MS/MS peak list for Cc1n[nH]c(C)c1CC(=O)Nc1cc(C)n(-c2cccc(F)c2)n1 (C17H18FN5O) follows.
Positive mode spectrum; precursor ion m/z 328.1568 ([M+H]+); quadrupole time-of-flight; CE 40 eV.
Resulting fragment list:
#mz	rel_int	Annotation
109.077	1.00
135.048	0.02
137.072	0.10	C7H9N2O+
148.056	0.04
151.067	0.04
175.067	0.03	C10H8FN2+
192.094	0.47	C10H11FN3+
Collision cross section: 184.8
